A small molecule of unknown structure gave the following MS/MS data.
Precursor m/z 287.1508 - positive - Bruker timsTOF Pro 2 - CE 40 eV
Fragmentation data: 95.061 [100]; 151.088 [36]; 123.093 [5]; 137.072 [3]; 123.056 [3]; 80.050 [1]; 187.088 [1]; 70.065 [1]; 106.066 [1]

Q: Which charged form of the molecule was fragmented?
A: [M+H-CH3OH]+
Q: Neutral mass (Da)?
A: 318.1692
Q: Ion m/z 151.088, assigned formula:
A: C8H11N2O+
Q: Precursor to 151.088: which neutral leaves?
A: C7H8N2O
Q: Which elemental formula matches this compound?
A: C16H22N4O3
Q: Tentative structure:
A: COCc1ccc(C2CCCN2C(=O)NCc2cnn(C)c2)o1
